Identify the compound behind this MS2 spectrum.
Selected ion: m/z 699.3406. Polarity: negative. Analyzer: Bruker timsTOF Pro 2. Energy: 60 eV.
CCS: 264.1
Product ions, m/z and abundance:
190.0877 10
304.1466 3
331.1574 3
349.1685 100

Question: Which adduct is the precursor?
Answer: [2M-H]-
Question: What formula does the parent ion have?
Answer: C40H43N8O4-
Question: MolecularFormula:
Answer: C20H22N4O2
Question: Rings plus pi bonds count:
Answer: 12
Question: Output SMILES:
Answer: CC(C)(C)c1ccc(O)c(NC(=O)c2cccc(Cn3cncn3)c2)c1
